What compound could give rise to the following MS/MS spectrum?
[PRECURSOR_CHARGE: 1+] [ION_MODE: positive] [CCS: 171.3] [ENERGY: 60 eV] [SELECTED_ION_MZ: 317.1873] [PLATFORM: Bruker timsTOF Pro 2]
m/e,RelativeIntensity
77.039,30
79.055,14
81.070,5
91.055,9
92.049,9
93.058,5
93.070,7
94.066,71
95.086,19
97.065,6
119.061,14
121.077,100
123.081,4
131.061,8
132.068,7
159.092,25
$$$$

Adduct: [M+H]+
Neutral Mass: 316.1787
Fragments: 159.092 C10H11N2+; 121.077 C7H9N2+; 95.086 C7H11+; 94.066 C6H8N+; 77.039 C6H5+
Formula: C18H24N2O3
Rdbe: 8
Groups: amide; lactam; benzene ring
Smiles: CC1CN(C(=O)CCC2CCOCC2)c2ccccc2NC1=O
